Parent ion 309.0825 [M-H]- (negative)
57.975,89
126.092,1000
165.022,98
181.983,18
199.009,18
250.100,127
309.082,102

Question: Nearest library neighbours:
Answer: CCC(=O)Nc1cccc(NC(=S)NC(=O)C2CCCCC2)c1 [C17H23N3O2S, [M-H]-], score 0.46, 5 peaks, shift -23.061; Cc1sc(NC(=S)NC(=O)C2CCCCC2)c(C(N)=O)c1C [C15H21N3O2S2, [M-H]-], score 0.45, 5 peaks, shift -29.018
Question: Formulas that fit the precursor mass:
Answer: C8H18F3N2O5P (-2.5 ppm), C21H11FN2 (-2.7 ppm), C15H19ClN2OS (-2.9 ppm), C10H13F3N4O4 (+2.9 ppm), C9H18ClF3N2O4 (-3.0 ppm); 29 CHNOPSFCl formulas within 5 ppm
Question: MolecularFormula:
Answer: C15H19ClN2OS
Question: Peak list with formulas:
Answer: 126.092 C7H12NO-; 57.975 CNS-
Question: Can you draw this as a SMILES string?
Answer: Cc1ccc(NC(=S)NC(=O)C2CCCCC2)cc1Cl
Question: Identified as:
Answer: N-[(3-chloro-4-methylphenyl)carbamothioyl]cyclohexanecarboxamide
Question: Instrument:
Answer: Orbitrap ID-X
Question: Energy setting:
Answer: NCE 20
